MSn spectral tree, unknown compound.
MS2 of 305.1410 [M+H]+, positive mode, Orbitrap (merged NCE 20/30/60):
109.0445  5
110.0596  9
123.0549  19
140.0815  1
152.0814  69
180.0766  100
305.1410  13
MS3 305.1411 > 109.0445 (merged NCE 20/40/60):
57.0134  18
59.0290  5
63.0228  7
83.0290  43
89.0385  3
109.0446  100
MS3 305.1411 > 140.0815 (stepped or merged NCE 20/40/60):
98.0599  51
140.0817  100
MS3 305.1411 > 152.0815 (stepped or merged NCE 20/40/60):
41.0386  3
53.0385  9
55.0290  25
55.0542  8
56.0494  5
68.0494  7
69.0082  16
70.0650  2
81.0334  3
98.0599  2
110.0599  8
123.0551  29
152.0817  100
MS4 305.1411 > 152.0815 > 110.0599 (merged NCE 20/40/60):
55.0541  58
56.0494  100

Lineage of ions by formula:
C15H18FN4O2+ -(C8H12N4O2)-> C7H6F+
C15H18FN4O2+ -(C9H8FNO)-> C6H10N3O+
C15H18FN4O2+ -(C8H8FNO)-> C7H10N3O+ -(CH2N2)-> C6H8NO+
1. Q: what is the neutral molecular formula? C15H17FN4O2
2. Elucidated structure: Cc1nc(N)n(CC(=O)NCc2ccc(F)cc2)c(=O)c1C
